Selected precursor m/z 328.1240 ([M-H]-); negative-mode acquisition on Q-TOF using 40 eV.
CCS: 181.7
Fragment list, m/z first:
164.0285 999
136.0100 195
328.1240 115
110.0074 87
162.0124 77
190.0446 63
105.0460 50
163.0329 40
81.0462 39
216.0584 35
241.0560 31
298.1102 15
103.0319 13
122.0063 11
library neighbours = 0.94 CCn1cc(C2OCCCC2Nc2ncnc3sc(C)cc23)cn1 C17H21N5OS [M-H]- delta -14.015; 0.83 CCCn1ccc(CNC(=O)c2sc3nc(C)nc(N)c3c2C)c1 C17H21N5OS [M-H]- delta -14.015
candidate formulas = C16H19N5OS (+0.7 ppm), C13H17F2N5O3 (+4.0 ppm), C13H25F2NO2S2 (+5.5 ppm), C8H18ClF2N9O (+6.6 ppm), C16H16FN5O2 (+7.5 ppm); 43 CHNOPSFCl formulas within 10 ppm
formula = C16H19N5OS
smiles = Cc1cc2c(NC3CCCOC3c3cnn(C)c3)ncnc2s1
